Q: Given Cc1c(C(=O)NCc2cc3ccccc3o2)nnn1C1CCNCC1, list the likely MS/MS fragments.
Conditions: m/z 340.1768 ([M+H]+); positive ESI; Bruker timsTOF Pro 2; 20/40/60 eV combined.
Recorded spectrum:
strong (>30%): 84.0812 131.0495 340.1772
medium (5-30%): 77.0390 82.0656 103.0548 108.0811 136.0762 153.1264 165.1025 177.1022 186.0914 212.0709 229.0975 283.1442
weak (<5%): 200.0707
